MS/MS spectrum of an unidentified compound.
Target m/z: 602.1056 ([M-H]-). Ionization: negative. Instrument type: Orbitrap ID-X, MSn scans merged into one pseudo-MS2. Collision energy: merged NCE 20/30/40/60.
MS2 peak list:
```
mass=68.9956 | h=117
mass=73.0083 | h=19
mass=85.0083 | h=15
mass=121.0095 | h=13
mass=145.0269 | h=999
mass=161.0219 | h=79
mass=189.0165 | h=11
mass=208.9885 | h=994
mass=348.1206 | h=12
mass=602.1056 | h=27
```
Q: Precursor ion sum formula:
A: C27H22F6NO6S-
Q: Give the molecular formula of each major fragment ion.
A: 208.9885 C7H4F3O2S-; 145.0269 C7H4F3-; 68.9956 CF3-
Q: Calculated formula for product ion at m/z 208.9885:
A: C7H4F3O2S-
Q: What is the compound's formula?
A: C27H23F6NO6S
Q: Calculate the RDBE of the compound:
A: 14
Q: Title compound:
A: Cintirorgon
Q: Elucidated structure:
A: CC(C)(CC1CN(S(=O)(=O)c2cccc(C(F)(F)F)c2)c2cc(-c3cc(F)cc(OC(F)F)c3)ccc2O1)C(=O)O
